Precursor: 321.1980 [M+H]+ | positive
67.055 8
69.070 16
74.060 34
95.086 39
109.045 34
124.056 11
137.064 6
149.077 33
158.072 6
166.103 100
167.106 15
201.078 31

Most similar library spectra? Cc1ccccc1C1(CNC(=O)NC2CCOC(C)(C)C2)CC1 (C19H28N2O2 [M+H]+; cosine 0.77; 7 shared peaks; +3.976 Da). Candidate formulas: C11H25FN8S (+0.1 ppm), C18H25FN2O2 (+2.2 ppm), C15H29FN2O2S (-8.3 ppm), C16H33O2PS (-9.9 ppm); 20 CHNOPSFCl formulas within 10 ppm. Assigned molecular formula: C18H25FN2O2. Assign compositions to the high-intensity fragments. 166.103 C10H13FN+; 149.077 C10H10F+; 137.064 C8H8FN+; 109.045 C7H6F+; 95.086 C7H11+; 74.060 C3H8NO+; 69.070 C5H9+; 67.055 C5H7+. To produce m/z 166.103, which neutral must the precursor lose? C8H13NO2. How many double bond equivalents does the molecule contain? 7. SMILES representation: CC1(C)CC(NC(=O)NCC2(c3ccc(F)cc3)CC2)CCO1. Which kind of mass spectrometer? Bruker timsTOF Pro 2. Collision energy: 40 eV. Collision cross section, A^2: 171.5.
